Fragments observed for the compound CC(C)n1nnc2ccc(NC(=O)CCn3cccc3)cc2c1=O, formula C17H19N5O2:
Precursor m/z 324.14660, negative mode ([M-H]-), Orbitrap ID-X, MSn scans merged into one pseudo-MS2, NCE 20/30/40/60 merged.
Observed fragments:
50.00330/3 = C3N-
66.03429/85 = C4H4N-
103.02969/24
131.02431/2 = C7H3N2O-
132.03197/2
142.02921/22
159.01909/63
161.07107/4
209.07085/18
211.08618/14
229.09646/5
253.08389/7
296.13876/9
324.14425/100 = C17H18N5O2-
